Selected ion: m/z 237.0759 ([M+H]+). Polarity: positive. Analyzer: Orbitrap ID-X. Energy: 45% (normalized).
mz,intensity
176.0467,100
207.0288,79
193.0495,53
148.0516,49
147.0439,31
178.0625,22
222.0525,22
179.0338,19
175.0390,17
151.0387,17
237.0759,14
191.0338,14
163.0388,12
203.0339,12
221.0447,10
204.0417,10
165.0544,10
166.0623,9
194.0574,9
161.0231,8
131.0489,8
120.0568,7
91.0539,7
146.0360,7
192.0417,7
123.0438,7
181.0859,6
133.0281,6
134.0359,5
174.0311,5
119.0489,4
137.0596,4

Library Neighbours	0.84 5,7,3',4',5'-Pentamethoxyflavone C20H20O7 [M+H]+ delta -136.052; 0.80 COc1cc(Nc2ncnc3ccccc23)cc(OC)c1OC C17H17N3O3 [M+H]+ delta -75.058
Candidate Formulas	C8H8F4N4 (+0.5 ppm), C12H12O5 (+0.6 ppm), C13H16S2 (-3.0 ppm), C9H13FO6 (-4.2 ppm), C7H13ClN4O3 (+4.3 ppm); 6 CHNOPSFCl formulas within 5 ppm
Formula	C12H12O5
Fragments	207.0288 C10H7O5+; 193.0495 C10H9O4+; 176.0467 C10H8O3+; 148.0516 C9H8O2+; 147.0439 C9H7O2+
Np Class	Shikimates and Phenylpropanoids > Coumarins > Simple coumarins
Name	Dimethylfraxetin
Smiles	COc1cc2ccc(=O)oc2c(OC)c1OC
Reported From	Zanthoxylum ailanthoides, Zanthoxylum nitidum, Zanthoxylum integrifoliolum, Bupleurum salicifolium and 1 more
